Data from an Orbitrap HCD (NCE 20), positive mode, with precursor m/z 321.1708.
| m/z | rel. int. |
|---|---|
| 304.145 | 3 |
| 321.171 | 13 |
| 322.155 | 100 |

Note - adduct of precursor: [M+H]+. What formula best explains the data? C19H20N4O. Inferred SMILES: NC(=O)c1cccc2cn(-c3ccc(C4CCCNC4)cc3)nc12. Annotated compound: Niraparib.
